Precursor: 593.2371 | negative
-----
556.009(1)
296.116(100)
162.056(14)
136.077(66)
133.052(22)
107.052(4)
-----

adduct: [2M-H]-
formula: C15H15N5O2
precursor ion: C30H29N10O4-
fragments: 296.116 C15H14N5O2-; 162.056 C9H8NO2-; 136.077 C8H10NO-; 133.052 C6H5N4-; 107.052 C7H7O-
smiles: O=C(NCCc1cccc(O)c1)Nc1nc2ccccn2n1
instrument: Bruker timsTOF Pro 2
collision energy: stepped 20/40/60 eV
ccs: 220.9
